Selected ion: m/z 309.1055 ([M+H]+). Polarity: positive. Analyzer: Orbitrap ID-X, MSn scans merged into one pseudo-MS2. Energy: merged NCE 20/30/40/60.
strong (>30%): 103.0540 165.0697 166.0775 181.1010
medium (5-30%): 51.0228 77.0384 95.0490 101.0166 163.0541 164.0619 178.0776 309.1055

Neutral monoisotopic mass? 308.0983
Formula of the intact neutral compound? C18H16N2OS
Assign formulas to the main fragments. 181.1010 C14H13+, 166.0775 C13H10+, 165.0697 C13H9+, 103.0540 C8H7+, 77.0384 C6H5+
Diagnostic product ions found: 77.0384 = phenyl
What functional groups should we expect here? amide; benzene ring; thiazole
Write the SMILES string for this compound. CC(C(=O)Nc1nccs1)(c1ccccc1)c1ccccc1
State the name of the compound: 2,2-diphenyl-N-(1,3-thiazol-2-yl)propanamide
